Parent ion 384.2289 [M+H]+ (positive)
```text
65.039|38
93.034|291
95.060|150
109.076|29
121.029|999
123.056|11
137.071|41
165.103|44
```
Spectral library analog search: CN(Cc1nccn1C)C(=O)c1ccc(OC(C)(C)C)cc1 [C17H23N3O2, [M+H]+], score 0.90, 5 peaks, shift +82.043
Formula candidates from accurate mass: C22H29N3O3 (+1.9 ppm), C15H34FN5OS2 (+7.2 ppm), C10H26F5N9O (+9.3 ppm), C16H34FN3O4S (-9.9 ppm); 48 CHNOPSFCl formulas within 10 ppm
Candidate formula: C22H29N3O3
Annotated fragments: 165.103 C9H13N2O+, 137.071 C7H9N2O+, 121.029 C7H5O2+, 95.060 C5H7N2+, 93.034 C6H5O+
Identify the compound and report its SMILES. Cn1cc(C2OCCCC2NC(=O)c2ccc(OC3CCCCC3)cc2)cn1
Which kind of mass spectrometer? Bruker timsTOF Pro 2
Collision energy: 60 eV
Collision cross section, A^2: 208.4
